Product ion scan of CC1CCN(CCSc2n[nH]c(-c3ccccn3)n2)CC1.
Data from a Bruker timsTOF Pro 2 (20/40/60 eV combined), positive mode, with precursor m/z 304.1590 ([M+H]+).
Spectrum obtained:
above 30% of base peak: 126.129
5-30%: 304.159 / 205.054 / 105.045 / 84.081
